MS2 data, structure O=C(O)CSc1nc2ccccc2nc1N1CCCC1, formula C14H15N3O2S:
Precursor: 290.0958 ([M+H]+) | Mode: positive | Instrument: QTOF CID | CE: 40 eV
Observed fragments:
S (> 30 %):
129.0453 [C8H5N2+],143.0613,196.0876 [C12H10N3+],198.1034 [C12H12N3+],202.0441 [C10H8N3S+],212.1188
M (5–30 %):
170.0735,183.0821,189.0371,230.0755 [C12H12N3S+],244.0910 [C13H14N3S+]
Ion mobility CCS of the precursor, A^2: 164.7
